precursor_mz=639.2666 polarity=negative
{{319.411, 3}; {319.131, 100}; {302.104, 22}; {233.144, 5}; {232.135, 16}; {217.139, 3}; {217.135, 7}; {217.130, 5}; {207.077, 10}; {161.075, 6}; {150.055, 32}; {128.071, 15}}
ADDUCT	[2M-H]-
FORMULA	C16H20N2O5
RDBE	8
SMILES	CC1(C(=O)O)CCN(C(=O)COc2ccc(CC(N)=O)cc2)C1
INSTRUMENT	Bruker timsTOF Pro 2
COLLISION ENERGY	60 eV
CCS	239.3
